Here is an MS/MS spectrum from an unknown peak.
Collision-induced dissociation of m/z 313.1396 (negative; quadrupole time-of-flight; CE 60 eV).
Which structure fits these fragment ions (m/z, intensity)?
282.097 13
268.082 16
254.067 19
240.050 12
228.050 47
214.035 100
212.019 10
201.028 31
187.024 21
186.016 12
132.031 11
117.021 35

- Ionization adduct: [M-H]-
- What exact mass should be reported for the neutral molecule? 314.1467
- Which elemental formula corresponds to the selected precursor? C13H16F3N6-
- What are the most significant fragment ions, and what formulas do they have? 254.067 C10H7F3N5-, 228.050 C8H5F3N5-, 214.035 C7H3F3N5-, 187.024 C6H2F3N4-, 117.021 C5HN4-
- What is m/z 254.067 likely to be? C10H7F3N5-
- Which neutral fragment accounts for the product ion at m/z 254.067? C3H9N
- So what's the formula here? C13H17F3N6
- In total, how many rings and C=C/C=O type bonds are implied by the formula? 7
- Structural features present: primary amine; piperidine; imidazole; pyrimidine; trifluoromethyl
- Identify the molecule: 1-{4-methyl-1-[2-(trifluoromethyl)-9H-purin-6-yl]piperidin-3-yl}methanamine
- Write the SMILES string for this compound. CC1CCN(c2nc(C(F)(F)F)nc3[nH]cnc23)CC1CN
